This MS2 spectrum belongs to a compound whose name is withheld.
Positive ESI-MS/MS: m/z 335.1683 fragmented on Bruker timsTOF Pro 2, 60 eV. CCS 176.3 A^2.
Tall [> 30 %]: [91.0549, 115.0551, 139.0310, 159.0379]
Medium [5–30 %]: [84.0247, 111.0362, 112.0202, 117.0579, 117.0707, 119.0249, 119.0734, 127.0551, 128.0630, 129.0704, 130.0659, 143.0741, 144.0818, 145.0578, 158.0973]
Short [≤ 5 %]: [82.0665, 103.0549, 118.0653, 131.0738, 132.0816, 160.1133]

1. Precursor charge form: [M+H]+
2. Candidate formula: C17H20F2N4O
3. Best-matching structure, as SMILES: CN1CC(NC(=O)c2ccnn2CC(F)F)C(c2ccccc2)C1
